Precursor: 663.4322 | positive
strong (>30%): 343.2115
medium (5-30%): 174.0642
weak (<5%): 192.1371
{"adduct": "[2M+Na]+", "formula": "C17H28N4O2", "precursor_ion": "C34H56N8NaO4+", "smiles": "O(C1CCCC1)C1CCN(C(=O)NC(C)c2ccn(C)n2)CC1", "instrument": "Bruker timsTOF Pro 2", "collision_energy": "60 eV", "ccs": "269.3"}
